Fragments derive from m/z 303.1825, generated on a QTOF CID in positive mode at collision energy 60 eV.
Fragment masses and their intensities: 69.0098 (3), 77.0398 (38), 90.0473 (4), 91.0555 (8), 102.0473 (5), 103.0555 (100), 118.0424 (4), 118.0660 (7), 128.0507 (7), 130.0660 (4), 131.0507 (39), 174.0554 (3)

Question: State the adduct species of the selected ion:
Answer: [M+H]+
Question: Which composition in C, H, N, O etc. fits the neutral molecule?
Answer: C16H22N4O2
Question: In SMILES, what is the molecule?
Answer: CCc1noc(-c2ccc(CCNC(=O)NC(C)C)cc2)n1
Question: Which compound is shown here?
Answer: 1-{2-[4-(3-ethyl-1,2,4-oxadiazol-5-yl)phenyl]ethyl}-3-(propan-2-yl)urea
